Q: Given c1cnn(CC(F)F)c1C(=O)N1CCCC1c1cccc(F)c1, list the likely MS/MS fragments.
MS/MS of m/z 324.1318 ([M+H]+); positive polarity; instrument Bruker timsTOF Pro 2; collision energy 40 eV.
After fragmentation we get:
84.0254 (3), 109.0454 (53), 111.0359 (3), 113.0516 (4), 119.0250 (3, C6H3N2O+), 121.0435 (4, C8H6F+), 129.0705 (11), 133.0578 (3, C5H7F2N2+), 134.0532 (9), 139.0309 (100, C6H4FN2O+), 147.0610 (9, C10H8F+), 149.0770 (100), 159.0370 (58, C6H5F2N2O+), 164.0871 (3, C10H11FN+), 168.0575 (2, C7H7FN3O+), 188.0627 (2, C7H8F2N3O+), 192.0827 (2, C11H11FNO+), 304.1260 (5, C16H16F2N3O+), 324.1321 (9, C16H17F3N3O+)
